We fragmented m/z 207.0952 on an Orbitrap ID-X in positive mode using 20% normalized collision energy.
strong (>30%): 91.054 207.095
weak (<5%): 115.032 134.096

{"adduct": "[M+H]+", "formula": "C11H14N2S", "neutral_losses": "C7H8 (toluene) to 115.032", "groups": "thioether; benzene ring", "smiles": "c1ccc(CN2CCN=C2SC)cc1"}
